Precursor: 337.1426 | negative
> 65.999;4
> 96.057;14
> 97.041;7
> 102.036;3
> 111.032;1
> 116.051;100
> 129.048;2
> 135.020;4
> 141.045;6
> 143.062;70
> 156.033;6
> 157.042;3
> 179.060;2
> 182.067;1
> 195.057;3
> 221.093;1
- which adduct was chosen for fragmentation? [M-H]-
- Elemental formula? C17H18N6O2
- Note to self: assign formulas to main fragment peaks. 143.062 C9H7N2-, 141.045 C9H5N2-, 116.051 C8H6N-, 97.041 C4H5N2O-, 96.057 C4H6N3-
- Rings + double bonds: 12
- Which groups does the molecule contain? amide; lactam; nitrile; benzene ring
- In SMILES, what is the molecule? CCn1ncc(C(=O)NC2CCN(Cc3ccc(C#N)cc3)C2=O)n1
- Which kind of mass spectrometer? Bruker timsTOF Pro 2
- CE: 40 eV
- Collision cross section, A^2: 183.8
